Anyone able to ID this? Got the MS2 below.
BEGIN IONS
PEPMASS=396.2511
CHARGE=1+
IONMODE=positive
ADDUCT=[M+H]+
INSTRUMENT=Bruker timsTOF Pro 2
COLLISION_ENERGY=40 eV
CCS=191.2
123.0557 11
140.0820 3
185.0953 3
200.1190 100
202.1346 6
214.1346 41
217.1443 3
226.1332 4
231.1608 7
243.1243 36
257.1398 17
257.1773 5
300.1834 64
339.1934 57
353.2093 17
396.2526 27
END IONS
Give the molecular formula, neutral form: C21H29N7O
Structure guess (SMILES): CN1CC(c2ccnc(N3CCCC3)n2)C2(C1)CN(C(=O)Cc1cncn1C)C2
